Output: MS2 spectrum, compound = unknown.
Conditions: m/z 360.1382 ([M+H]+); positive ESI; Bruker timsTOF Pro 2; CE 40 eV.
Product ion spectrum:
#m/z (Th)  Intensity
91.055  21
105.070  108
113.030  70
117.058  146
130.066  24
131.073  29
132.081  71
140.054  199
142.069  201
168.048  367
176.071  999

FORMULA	C18H21N3O3S
SMILES	C(CC)c1nc(C)c(C(=O)NCc2cccc(N3CCOC3=O)c2)s1
NAME	4-methyl-N-{[3-(2-oxo-1,3-oxazolidin-3-yl)phenyl]methyl}-2-propyl-1,3-thiazole-5-carboxamide
